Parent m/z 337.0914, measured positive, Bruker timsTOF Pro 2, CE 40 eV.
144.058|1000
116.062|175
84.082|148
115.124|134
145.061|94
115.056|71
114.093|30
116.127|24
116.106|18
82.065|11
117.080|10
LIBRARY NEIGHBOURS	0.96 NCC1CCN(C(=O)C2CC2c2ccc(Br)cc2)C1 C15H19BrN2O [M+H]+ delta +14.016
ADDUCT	[M+H]+
FORMULA	C16H21BrN2O
FRAGMENTS	144.058 C10H8O+; 116.062 C9H8+; 84.082 C5H10N+
SMILES	CNCC1CCN(C(=O)C2CC2c2ccc(Br)cc2)C1
NAME	({1-[2-(4-bromophenyl)cyclopropanecarbonyl]pyrrolidin-3-yl}methyl)(methyl)amine
